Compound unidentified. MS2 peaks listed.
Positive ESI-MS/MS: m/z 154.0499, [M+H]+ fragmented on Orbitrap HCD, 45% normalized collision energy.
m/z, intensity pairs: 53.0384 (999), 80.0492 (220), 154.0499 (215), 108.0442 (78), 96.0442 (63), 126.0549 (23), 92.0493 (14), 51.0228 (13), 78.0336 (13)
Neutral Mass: 153.0426
Precursor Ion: C7H8NO3+
Fragments: 108.0442 C6H6NO+; 96.0442 C5H6NO+; 80.0492 C5H6N+
Neutral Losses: CH2O2 (formic acid (or H2O + CO)) to 108.0442
Formula: C7H7NO3
Rdbe: 5
Groups: carboxylic acid
Smiles: O=C(O)c1coc(C2CC2)n1
